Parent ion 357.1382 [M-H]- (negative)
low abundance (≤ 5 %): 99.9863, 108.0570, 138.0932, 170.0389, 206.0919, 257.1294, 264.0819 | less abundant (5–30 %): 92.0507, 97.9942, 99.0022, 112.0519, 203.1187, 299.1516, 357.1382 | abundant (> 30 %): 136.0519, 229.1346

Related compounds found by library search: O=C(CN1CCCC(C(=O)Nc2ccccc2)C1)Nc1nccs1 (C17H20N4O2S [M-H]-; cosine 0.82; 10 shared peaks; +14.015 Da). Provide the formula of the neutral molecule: C18H22N4O2S. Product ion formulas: 229.1346 C14H17N2O-; 203.1187 C12H15N2O-; 99.0022 C3H3N2S-; 97.9942 C3H2N2S-; 92.0507 C6H6N-. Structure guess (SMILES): CC(C(=O)Nc1nccs1)N1CCC(C(=O)Nc2ccccc2)CC1. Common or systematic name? N-phenyl-1-{1-[(1,3-thiazol-2-yl)carbamoyl]ethyl}piperidine-4-carboxamide. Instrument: Bruker timsTOF Pro 2. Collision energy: 40 eV. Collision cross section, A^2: 198.2.
